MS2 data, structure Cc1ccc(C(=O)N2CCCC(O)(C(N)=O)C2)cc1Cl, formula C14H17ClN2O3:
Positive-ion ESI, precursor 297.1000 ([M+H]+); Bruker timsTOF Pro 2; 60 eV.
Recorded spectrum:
m/z (Th)	Rel. Int.	ion
89.0387	39	C7H5+
99.0001	18
125.0158	100	C7H6Cl+
153.0107	16	C8H6ClO+
